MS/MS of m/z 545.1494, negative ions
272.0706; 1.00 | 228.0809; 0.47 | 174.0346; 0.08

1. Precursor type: [2M-H]-
2. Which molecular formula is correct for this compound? C10H15N3O4S
3. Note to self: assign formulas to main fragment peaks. 272.0706 C10H14N3O4S-; 228.0809 C9H14N3O2S-; 174.0346 C5H8N3O2S-
4. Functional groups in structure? carboxylic acid; sulfonamide; pyrrolidine; imidazole
5. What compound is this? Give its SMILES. Cc1nc(S(=O)(=O)N2CCC(C(=O)O)C2)cn1C
6. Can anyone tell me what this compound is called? 1-[(1,2-dimethyl-1H-imidazol-4-yl)sulfonyl]pyrrolidine-3-carboxylic acid
7. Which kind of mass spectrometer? Bruker timsTOF Pro 2
8. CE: 40 eV
9. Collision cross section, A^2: 214.7
